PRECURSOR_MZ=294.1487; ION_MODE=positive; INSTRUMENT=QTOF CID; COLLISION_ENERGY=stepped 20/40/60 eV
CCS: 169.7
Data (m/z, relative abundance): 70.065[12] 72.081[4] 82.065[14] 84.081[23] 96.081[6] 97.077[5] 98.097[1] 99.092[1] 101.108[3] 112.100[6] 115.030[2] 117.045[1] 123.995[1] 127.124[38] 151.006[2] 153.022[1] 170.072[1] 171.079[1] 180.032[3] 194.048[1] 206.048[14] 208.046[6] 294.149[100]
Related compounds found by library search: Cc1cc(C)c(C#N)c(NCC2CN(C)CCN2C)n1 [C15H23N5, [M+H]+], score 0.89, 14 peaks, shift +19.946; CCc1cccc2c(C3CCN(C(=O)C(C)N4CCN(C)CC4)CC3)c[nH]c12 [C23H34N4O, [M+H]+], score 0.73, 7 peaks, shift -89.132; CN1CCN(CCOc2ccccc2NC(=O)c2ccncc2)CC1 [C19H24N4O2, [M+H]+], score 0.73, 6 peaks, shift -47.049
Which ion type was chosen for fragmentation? [M+H]+
If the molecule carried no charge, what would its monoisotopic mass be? 293.1407
Formula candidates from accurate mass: C11H23N3O4S (+1.7 ppm), C14H20ClN5 (+2.4 ppm), C14H19F4NO (+3.9 ppm); 23 CHNOPSFCl formulas within 10 ppm
Neutral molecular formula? C14H20ClN5
Mass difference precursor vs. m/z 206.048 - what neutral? C4H12N2
Annotation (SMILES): C1CN(C)C(CNc2ncc(Cl)c(C)c2C#N)CN1C
